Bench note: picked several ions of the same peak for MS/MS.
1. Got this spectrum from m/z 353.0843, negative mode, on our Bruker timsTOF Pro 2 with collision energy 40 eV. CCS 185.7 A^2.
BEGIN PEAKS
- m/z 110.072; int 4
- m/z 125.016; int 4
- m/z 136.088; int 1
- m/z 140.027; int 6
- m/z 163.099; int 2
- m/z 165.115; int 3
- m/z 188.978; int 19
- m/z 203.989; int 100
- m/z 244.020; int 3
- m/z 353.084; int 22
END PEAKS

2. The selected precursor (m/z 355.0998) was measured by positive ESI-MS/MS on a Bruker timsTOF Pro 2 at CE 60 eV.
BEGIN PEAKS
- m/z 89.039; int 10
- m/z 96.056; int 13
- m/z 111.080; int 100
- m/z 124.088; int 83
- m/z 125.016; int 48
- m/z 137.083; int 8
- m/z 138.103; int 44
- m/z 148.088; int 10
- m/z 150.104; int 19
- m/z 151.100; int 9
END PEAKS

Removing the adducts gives 354.0916 from 353.0843 as [M-H]-; 354.0925 from 355.0998 as [M+H]+.
{"formula": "C15H19ClN4O2S", "fragments": "from the [M+H]+ precursor, 138.103 C7H12N3+; 124.088 C6H10N3+; 96.056 C4H6N3+; 89.039 C7H5+", "smiles": "CCc1nc2n(n1)CC(NS(=O)(=O)c1ccc(C)c(Cl)c1)CC2", "name": "3-chloro-N-{2-ethyl-5H,6H,7H,8H-[1,2,4]triazolo[1,5-a]pyridin-6-yl}-4-methylbenzene-1-sulfonamide"}
